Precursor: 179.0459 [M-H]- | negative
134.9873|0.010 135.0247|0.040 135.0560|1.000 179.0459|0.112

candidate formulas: C6H10F2N2S (-0.6 ppm), C8H8N2O3 (-1.8 ppm)
formula: C8H8N2O3
fragments: 135.0560 C7H7N2O-
smiles: CNC(=O)c1ccc(C(=O)O)cn1
instrument: Orbitrap ID-X
collision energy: NCE 15
